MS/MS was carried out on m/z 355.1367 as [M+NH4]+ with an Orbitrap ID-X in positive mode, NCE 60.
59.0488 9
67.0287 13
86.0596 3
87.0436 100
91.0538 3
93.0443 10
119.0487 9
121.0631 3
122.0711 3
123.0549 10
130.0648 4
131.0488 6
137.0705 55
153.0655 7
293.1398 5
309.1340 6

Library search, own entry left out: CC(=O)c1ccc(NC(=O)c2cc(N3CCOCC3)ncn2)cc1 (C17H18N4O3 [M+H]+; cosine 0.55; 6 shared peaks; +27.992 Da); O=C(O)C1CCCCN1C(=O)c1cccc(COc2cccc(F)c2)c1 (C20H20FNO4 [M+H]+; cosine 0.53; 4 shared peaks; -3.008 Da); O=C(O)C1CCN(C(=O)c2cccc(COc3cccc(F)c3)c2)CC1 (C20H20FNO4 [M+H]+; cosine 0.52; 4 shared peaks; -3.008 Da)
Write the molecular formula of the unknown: C16H14F3N3O2
Enter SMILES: CC(C(=O)N1Cc2ccccc2C1)n1nc(C(F)(F)F)ccc1=O
